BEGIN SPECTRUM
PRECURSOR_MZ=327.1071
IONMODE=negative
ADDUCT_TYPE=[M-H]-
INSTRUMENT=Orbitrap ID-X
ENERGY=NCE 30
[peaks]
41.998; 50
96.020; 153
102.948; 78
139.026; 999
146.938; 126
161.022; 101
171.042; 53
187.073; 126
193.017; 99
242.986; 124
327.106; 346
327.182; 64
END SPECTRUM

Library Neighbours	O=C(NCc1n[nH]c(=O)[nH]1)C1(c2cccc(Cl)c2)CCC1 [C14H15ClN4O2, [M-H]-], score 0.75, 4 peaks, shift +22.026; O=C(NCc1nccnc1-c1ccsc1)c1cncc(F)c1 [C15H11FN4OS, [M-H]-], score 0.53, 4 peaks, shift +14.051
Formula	C14H15F3N4O2
Precursor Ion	C14H14F3N4O2-
Rdbe	8
Groups	amide, benzene ring, trifluoromethyl
Smiles	CC(C)(C(=O)NCc1n[nH]c(=O)[nH]1)c1cccc(C(F)(F)F)c1
